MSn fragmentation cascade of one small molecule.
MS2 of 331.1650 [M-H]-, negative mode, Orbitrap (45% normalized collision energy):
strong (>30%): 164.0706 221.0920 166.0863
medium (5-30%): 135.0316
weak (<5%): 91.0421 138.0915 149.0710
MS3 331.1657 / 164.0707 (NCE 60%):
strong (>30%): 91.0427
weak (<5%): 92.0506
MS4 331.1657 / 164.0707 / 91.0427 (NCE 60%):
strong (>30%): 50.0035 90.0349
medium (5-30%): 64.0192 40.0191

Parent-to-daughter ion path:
C18H23N2O4-, minus C9H13NO2 gives C9H10NO2-, minus C3H5O2 gives C6H5N-
So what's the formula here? C18H24N2O4. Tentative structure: CCOC(=O)c1cccc(NC(=O)CNC(=O)C2CCCCC2)c1.
